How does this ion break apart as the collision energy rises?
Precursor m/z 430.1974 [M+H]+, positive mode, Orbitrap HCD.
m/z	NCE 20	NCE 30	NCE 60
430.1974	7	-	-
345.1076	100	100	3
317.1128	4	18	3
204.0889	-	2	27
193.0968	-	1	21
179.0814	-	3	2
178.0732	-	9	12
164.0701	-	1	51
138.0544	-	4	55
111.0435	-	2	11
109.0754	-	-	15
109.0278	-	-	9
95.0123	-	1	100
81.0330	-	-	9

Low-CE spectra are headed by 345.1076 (C17H17N2O6+); high-CE spectra are headed by 95.0123 (C5H3O2+).
- Key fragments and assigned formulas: 345.1076 C17H17N2O6+; 317.1128 C16H17N2O5+; 204.0889 C11H12N2O2+; 193.0968 C10H13N2O2+; 178.0732 C9H10N2O2+; 164.0701 C9H10NO2+; 138.0544 C7H8NO2+; 111.0435 C6H7O2+
- Which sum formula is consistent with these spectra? C22H27N3O6
- Give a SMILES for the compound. O=C(COc1coc(CN2CCN(C(=O)c3ccco3)CC2)cc1=O)N1CCCCC1
